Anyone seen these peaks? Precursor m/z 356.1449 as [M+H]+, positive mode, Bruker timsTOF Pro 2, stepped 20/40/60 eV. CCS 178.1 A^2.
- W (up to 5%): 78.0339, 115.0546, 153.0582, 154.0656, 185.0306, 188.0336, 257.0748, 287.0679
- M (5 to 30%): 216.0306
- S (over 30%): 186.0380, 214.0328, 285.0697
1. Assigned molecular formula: C19H21N3O2S
2. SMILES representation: CN(CC(=O)N1CCCC1)C(=O)c1ccc(Sc2ccccn2)cc1
